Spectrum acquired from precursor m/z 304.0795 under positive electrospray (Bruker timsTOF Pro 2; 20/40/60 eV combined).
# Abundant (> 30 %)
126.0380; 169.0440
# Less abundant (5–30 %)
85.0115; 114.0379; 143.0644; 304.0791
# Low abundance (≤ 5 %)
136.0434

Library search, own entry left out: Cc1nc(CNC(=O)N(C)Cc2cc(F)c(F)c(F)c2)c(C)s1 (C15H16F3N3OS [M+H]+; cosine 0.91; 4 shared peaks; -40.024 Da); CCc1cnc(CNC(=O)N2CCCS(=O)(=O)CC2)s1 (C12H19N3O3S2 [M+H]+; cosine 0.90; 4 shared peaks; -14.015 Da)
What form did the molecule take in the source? [M+H]+
Best-fit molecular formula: C11H17N3O3S2
Assigned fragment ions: 169.0440 C7H9N2OS+; 143.0644 C6H11N2S+; 126.0380 C6H8NS+; 114.0379 C5H8NS+
Rings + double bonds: 5
Structure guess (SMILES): Cc1nc(CCNC(=O)NC2CCS(=O)(=O)C2)cs1
